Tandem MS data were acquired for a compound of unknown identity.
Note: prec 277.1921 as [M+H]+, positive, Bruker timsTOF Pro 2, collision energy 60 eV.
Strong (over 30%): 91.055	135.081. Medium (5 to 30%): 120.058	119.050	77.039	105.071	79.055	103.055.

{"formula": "C16H24N2O2", "groups": "amide; methoxy; primary amine; benzene ring", "smiles": "COc1ccc(CN(C)C(=O)C2CCCC2N)cc1C", "name": "2-amino-N-[(4-methoxy-3-methylphenyl)methyl]-N-methylcyclopentane-1-carboxamide"}
